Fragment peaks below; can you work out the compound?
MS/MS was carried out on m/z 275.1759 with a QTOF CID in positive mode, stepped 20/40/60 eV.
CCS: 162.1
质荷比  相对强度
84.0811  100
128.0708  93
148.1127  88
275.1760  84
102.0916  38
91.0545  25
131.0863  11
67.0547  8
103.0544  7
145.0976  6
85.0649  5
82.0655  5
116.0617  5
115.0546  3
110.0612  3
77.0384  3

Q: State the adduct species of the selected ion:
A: [M+H]+
Q: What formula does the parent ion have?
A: C16H23N2O2+
Q: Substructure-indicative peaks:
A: 84.0811 = tetrahydropyridinium (piperidine type)
Q: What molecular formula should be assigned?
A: C16H22N2O2
Q: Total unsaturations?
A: 7
Q: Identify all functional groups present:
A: alcohol; urea; benzene ring; piperidine
Q: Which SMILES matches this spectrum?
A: O=C(NCC1(c2ccccc2)CC1)N1CCCC(O)C1
